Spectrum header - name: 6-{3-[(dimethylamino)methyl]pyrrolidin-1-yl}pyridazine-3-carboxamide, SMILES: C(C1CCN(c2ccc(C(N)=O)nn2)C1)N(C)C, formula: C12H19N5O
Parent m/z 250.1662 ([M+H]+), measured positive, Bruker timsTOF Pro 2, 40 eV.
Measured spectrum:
strong (>30%): 122.0720 84.0818
medium (5-30%): 95.0613 112.0766 107.0484 78.0351
weak (<5%): 139.0987 110.0717
